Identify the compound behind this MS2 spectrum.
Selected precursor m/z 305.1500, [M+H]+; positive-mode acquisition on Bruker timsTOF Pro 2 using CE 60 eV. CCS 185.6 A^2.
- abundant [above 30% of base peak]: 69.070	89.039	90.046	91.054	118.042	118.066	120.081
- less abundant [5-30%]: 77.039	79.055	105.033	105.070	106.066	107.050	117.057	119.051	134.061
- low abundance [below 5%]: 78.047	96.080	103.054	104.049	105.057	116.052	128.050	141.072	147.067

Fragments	120.081 C8H10N+, 118.066 C8H8N+, 118.042 C8H6O+, 91.054 C7H7+, 89.039 C7H5+
Formula	C16H20N2O4
Groups	carboxylic acid; amide; benzene ring
Smiles	O=C(O)CNC(=O)c1ccc(CNC(=O)C2CCCC2)cc1
